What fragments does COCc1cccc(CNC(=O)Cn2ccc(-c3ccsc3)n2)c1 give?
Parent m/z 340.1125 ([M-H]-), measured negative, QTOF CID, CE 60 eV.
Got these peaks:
MZ 96.996 height 5, MZ 115.030 height 7, MZ 123.003 height 5, MZ 135.002 height 100, MZ 148.010 height 6, MZ 149.013 height 12, MZ 149.018 height 28, MZ 161.019 height 43, MZ 161.024 height 7
CCS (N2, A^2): 192.1
